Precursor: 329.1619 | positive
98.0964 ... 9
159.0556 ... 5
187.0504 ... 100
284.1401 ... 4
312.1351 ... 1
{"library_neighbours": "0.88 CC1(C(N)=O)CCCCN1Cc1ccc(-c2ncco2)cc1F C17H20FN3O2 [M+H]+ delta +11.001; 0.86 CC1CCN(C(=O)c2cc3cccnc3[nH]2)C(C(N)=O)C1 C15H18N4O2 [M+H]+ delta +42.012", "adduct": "[M+H]+", "formula": "C17H20N4O3", "precursor_ion": "C17H21N4O3+", "fragments": "284.1401 C16H18N3O2+, 187.0504 C10H7N2O2+, 159.0556 C9H7N2O+, 98.0964 C6H12N+", "smiles": "NC(=O)C1(NC(=O)Cn2ncc3ccccc3c2=O)CCCCC1", "instrument": "Orbitrap ID-X", "collision_energy": "20% (normalized)"}
